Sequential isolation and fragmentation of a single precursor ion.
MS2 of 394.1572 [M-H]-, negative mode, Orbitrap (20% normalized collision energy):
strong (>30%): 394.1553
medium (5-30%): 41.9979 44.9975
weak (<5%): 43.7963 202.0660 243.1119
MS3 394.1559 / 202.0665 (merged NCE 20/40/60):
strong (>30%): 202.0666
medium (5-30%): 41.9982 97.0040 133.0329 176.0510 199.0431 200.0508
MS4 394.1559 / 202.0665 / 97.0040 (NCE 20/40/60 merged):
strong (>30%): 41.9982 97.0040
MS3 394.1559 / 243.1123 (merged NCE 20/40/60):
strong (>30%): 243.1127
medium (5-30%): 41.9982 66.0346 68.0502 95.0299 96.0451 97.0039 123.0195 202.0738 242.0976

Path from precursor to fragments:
C22H21FN3O3-, minus C8H6FNO gives C14H15N2O2-
{"formula": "C22H22FN3O3", "smiles": "Cc1ccc(CN2C(=O)NC3(CCCN(C(=O)c4cccc(F)c4)C3)C2=O)cc1"}
